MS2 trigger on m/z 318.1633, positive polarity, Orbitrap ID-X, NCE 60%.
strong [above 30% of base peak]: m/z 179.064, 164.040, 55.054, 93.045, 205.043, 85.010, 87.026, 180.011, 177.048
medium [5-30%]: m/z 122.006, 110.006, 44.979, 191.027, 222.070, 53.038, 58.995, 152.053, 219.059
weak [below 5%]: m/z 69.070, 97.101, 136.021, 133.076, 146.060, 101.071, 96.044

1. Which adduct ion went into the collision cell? [M+H]+
2. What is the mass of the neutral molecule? 317.1562
3. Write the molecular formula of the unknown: C17H23N3OS
4. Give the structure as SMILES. CCc1nc(-n2cccc2)sc1C(=O)NC1CCC(C)CC1
5. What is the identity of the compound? 4-ETHYL-N-(4-METHYLCYCLOHEXYL)-2-(1H-PYRROL-1-YL)-1,3-THIAZOLE-5-CARBOXAMIDE
